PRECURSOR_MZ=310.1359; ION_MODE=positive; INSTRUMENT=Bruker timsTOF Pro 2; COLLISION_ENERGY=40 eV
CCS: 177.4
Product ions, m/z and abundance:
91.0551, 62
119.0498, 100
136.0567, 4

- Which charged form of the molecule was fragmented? [M+H]+
- Candidate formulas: C15H17F2N3O2 (-0.8 ppm), C18H16FN3O (+2.9 ppm), C10H17F6N3O (+3.4 ppm), C12H18F3N3O3 (-4.5 ppm), C12H21ClFN3O3 (+10.0 ppm); 33 CHNOPSFCl formulas within 10 ppm
- Identify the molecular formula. C18H16FN3O
- Assigned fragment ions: 119.0498 C8H7O+
- What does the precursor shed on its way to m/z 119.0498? C10H10FN3
- Write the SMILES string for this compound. Cc1ccccc1C(=O)Nc1cnn(-c2ccccc2F)c1C
